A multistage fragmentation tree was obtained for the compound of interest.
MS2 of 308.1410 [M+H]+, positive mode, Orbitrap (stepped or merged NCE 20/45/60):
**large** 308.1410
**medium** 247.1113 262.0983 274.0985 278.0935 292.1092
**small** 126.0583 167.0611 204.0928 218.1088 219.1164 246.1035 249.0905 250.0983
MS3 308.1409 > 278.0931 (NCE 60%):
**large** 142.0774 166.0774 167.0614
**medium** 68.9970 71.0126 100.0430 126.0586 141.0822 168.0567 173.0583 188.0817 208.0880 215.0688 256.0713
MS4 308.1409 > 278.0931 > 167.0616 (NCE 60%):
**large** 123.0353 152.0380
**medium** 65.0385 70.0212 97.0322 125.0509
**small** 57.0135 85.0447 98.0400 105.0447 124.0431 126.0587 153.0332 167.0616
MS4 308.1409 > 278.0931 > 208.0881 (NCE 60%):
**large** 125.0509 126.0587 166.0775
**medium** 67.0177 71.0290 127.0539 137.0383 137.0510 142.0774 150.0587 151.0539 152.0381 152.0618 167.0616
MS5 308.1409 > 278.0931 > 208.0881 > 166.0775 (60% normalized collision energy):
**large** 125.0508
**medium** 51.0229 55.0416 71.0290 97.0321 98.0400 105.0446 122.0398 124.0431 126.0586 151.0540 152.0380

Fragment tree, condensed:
C15H19FN3O3+ -(C2H6)-> C13H13FN3O3+
- Neutral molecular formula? C15H18FN3O3
- Candidate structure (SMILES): CCc1ncnc(Nc2cc(OC)c(OC)c(OC)c2)c1F
